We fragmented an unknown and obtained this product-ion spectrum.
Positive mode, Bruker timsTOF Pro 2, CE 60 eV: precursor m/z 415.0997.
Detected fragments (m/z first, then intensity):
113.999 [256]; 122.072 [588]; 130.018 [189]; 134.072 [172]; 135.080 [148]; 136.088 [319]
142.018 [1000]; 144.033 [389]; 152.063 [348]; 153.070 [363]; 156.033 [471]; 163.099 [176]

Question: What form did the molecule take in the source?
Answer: [M+H]+
Question: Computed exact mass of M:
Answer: 414.0917
Question: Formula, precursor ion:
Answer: C20H20ClN4O2S+
Question: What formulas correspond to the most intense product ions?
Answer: 156.033 C6H7ClN3+; 144.033 C5H7ClN3+; 142.018 C5H5ClN3+
Question: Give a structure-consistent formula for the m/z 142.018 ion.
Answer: C5H5ClN3+
Question: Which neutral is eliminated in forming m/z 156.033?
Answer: C14H13NO2S
Question: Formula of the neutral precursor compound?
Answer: C20H19ClN4O2S
Question: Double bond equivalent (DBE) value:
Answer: 13
Question: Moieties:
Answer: aniline nitrogen, sulfonamide, benzene ring, piperazine, pyrimidine, aryl chloride
Question: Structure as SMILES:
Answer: O=S(=O)(c1ccc(-c2ccccc2)cc1)N1CCN(c2ncncc2Cl)CC1
